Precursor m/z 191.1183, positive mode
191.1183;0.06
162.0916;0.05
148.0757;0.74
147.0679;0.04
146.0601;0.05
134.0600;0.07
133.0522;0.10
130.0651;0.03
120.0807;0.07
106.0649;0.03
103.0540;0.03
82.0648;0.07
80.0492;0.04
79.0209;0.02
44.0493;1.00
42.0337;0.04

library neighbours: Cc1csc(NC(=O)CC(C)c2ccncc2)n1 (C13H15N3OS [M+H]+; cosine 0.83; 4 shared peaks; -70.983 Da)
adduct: [M+H]+
formula: C11H14N2O
fragments: 162.0916 C10H12NO+, 148.0757 C9H10NO+, 146.0601 C9H8NO+, 134.0600 C8H8NO+, 133.0522 C8H7NO+, 120.0807 C8H10N+, 82.0648 C5H8N+, 44.0493 C2H6N+
name: Cytisine
smiles: O=c1cccc2n1CC1CNCC2C1
instrument: Orbitrap ID-X
collision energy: 60% (normalized)
